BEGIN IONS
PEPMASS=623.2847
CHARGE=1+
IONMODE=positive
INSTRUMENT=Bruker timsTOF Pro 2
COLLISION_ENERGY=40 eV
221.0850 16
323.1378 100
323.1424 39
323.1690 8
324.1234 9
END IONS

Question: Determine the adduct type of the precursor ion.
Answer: [2M+Na]+
Question: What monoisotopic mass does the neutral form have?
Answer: 300.1474
Question: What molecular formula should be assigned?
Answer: C17H20N2O3
Question: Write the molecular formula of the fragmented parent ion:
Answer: C34H40N4NaO6+
